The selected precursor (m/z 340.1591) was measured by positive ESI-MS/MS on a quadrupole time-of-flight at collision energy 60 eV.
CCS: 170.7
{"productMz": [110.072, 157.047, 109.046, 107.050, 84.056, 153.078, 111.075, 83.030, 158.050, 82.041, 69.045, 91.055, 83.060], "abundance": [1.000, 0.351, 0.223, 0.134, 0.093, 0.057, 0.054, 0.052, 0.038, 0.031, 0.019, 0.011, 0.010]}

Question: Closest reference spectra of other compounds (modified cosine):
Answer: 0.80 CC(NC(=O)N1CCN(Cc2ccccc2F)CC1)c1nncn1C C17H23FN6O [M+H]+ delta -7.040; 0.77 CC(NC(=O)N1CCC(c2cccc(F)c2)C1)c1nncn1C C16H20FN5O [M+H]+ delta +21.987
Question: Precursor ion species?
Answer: [M+H]+
Question: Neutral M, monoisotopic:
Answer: 339.1507
Question: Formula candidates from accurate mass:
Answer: C15H19F2N5O2 (+3.4 ppm), C9H22ClN9O3 (-4.7 ppm), C12H23F2N5O2S (-6.6 ppm), C20H19F2N3 (-8.5 ppm); 39 CHNOPSFCl formulas within 10 ppm
Question: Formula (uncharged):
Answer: C15H19F2N5O2
Question: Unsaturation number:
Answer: 8
Question: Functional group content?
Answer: urea; benzene ring
Question: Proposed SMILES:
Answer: CC(NC(=O)N(C)Cc1cccc(OC(F)F)c1)c1nncn1C
